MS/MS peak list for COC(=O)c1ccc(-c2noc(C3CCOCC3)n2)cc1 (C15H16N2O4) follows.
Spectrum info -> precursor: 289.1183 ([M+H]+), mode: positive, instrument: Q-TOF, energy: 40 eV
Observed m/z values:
| m/z | rel. int. |
|---|---|
| 75.024 | 3 |
| 85.066 | 100 |
| 107.049 | 16 |
| 135.045 | 14 |
| 145.039 | 4 |
| 163.061 | 10 |
| 172.101 | 6 |
| 177.067 | 20 |
| 200.071 | 4 |
